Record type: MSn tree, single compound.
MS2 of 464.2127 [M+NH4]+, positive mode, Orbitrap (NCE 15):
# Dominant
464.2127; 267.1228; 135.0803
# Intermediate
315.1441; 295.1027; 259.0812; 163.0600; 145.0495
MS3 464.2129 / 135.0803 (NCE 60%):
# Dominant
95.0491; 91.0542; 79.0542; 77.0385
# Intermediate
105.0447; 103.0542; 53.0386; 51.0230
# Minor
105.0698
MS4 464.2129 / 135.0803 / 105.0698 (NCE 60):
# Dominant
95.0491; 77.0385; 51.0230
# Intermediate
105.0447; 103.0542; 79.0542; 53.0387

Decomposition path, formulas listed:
C20H34NO11+, minus C11H23NO10 gives C9H11O+, minus CH2O gives C8H9+
formula: C20H30O11
class: Organooxygen compounds / Carbohydrates and carbohydrate conjugates
np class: Shikimates and Phenylpropanoids / Phenylethanoids (C6-C2) / Phenylethanoids
smiles: COc1ccc(CCOC2OC(COC3OCC(O)C(O)C3O)C(O)C(O)C2O)cc1
name: 2-(4-methoxyphenyl)ethyl 6-O-a-L-arabinopyranosyl-b-D-glucopyranoside
